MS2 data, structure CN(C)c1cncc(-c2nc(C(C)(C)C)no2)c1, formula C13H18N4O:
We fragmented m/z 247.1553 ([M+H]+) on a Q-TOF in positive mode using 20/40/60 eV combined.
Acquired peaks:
strong (>30%): 191.0932
medium (5-30%): 247.1558 121.0765 122.0841 107.0608 175.0619
weak (<5%): 148.0870 123.0917 94.0658 80.0500 69.0091 105.0456 79.0423 106.0530 132.0562 149.0715
CCS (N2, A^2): 167.0
